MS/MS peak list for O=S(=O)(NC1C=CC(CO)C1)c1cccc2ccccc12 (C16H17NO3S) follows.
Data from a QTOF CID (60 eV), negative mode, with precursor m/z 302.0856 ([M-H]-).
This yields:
dominant: [142.067]
intermediate: [77.966 [NO2S-] 78.974 [HNO2S-] 127.056 [C10H7-] 143.051]
minor: [63.962 [O2S-] 79.981 [H2NO2S-] 206.028 [C10H8NO2S-]]
